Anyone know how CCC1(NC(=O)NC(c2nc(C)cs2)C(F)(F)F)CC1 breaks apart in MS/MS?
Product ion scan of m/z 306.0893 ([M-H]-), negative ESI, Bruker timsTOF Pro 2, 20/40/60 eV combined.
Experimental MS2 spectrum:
- DOMINANT, 30-100%: 98.007 [C4H4NS-] 197.007 266.077 [C12H13FN3OS-]
- INTERMEDIATE, 5-30%: 169.012
- MINOR, 0-5%: 76.001 [C2F2N-] 106.006 125.001 176.999 246.073 [C12H12N3OS-]
